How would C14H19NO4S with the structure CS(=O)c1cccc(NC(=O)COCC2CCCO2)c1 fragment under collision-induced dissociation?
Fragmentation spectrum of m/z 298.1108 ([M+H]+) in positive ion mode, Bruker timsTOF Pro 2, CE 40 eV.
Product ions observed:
**big peaks (above 30% of base peak)** 85.065 / 93.058 / 105.058 / 133.053 / 141.025 / 153.025 / 168.049 / 199.030 / 214.053
**mid-size peaks (5-30%)** 104.050 / 139.045 / 151.064 / 156.049 / 179.041 / 181.020 / 197.052
